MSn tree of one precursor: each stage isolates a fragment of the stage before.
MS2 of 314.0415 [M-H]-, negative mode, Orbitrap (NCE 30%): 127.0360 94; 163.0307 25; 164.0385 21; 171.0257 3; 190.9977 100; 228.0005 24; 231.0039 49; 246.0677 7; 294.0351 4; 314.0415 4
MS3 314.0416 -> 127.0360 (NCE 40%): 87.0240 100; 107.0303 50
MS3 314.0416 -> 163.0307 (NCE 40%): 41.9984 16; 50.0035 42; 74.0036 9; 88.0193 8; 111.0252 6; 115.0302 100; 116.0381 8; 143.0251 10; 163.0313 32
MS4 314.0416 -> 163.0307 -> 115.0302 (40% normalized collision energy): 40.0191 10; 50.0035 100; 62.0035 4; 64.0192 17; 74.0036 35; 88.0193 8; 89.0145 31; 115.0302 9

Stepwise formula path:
C12H10F2N3O3S- -(C5H5N3O3S)-> C7H5F2-
Molecular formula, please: C12H11F2N3O3S. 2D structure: n1nc(NS(=O)(=O)c2cc(F)c(C)cc2F)oc1C1CC1. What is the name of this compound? N-(5-cyclopropyl-1,3,4-oxadiazol-2-yl)-2,5-difluoro-4-methylbenzene-1-sulfonamide.
